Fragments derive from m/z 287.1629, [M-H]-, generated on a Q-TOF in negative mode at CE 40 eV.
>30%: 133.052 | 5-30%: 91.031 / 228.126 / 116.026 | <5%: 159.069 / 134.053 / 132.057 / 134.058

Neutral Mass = 288.1699
Formula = C14H20N6O
Fragments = 228.126 C12H14N5-; 133.052 C6H5N4-; 116.026 C6H2N3-; 91.031 C5H3N2-
Groups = amide; tertiary amine; nitrile; pyridine; piperidine
Smiles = CNC(=O)CN1CCC(Nc2ccc(C#N)c(N)n2)CC1
Name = 2-{4-[(6-amino-5-cyanopyridin-2-yl)amino]piperidin-1-yl}-N-methylacetamide
